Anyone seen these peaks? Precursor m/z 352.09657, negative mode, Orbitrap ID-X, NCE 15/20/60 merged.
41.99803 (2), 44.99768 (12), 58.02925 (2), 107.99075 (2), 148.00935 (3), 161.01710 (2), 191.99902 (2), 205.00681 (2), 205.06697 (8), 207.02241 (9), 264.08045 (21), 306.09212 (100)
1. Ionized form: [M+HCOO]-
2. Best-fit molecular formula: C14H17N3O3S
3. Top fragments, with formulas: 264.08045 C12H14N3O2S-, 207.02241 C9H7N2O2S-, 148.00935 C7H4N2S-, 44.99768 CHO2-
4. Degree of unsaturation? 8
5. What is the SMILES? COC(=O)c1cnc(NCCCNC(C)=O)c2ccsc12
